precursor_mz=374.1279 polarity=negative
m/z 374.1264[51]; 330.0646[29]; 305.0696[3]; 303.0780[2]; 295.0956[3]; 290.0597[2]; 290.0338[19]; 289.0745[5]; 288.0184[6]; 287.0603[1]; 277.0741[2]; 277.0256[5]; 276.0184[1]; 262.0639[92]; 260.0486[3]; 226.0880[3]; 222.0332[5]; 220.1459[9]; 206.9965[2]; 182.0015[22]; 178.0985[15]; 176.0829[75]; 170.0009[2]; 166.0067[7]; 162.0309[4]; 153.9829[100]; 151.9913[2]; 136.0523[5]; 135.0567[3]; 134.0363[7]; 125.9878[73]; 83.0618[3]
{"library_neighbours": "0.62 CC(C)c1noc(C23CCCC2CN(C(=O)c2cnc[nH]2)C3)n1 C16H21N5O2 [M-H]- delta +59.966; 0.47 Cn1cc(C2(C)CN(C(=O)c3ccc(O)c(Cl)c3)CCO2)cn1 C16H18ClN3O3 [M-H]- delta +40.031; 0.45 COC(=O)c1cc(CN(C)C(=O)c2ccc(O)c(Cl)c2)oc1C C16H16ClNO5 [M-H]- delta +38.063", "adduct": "[M-H]-", "neutral_mass": "375.1350", "candidate_formulas": "C19H22ClN3O3 (+0.6 ppm), C18H22N3O4P (+1.0 ppm), C12H22ClN9OS (-1.3 ppm), C11H27FN5O2PS2 (+6.4 ppm), C14H28ClF2N3S2 (-7.9 ppm); 94 CHNOPSFCl formulas within 10 ppm", "formula": "C19H22ClN3O3", "smiles": "CC(C)c1noc(C23CCCC2CN(C(=O)c2ccc(O)c(Cl)c2)C3)n1", "instrument": "Bruker timsTOF Pro 2", "collision_energy": "40 eV", "ccs": "199.5"}
